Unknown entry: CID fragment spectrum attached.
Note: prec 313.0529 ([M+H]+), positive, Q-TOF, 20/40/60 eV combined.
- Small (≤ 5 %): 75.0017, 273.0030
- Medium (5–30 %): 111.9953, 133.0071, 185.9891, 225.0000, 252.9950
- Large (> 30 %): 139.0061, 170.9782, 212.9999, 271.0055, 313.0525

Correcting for [M+H]+, the parent compound comes out at 313.0529 - 1.0073 = 312.0456 Da.
Of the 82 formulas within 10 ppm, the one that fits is C12H13ClN4O2S (+2.7 ppm, RDBE 8).
Main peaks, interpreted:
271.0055 C9H8ClN4O2S+, loss of propene (C3H6)
252.9950 C9H6ClN4OS+, loss of C3H8O
225.0000 C8H6ClN4S+, loss of C4H8O2
212.9999 C7H6ClN4S+, loss of C5H8O2
111.9953 C5H3ClN+, loss of C7H11N3O2S
Product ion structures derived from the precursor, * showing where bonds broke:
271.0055 *OCC(=O)Nc1nc(-c2ncccc2Cl)ns1
252.9950 *CC(=O)Nc1nc(-c2ncccc2Cl)ns1
212.9999 *Nc1nc(-c2ncccc2Cl)ns1
111.9953 *c1ncccc1Cl
Conclusion: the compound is CC(C)OCC(=O)Nc1nc(-c2ncccc2Cl)ns1, formula C12H13ClN4O2S.
